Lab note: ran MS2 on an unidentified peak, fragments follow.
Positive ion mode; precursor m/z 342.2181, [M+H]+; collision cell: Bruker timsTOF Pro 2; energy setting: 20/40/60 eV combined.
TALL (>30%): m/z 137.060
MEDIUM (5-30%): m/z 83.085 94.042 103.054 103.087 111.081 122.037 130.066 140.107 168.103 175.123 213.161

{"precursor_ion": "C20H28N3O2+", "fragments": "175.123 C11H15N2+; 168.103 C9H14NO2+; 137.060 C8H9O2+; 130.066 C9H8N+; 111.081 C7H11O+; 103.087 C4H11N2O+; 103.054 C8H7+; 83.085 C6H11+", "formula": "C20H27N3O2", "smiles": "CCN(C(=O)CNC(=O)CC1CCCC1)C(C)c1ccc(C#N)cc1"}
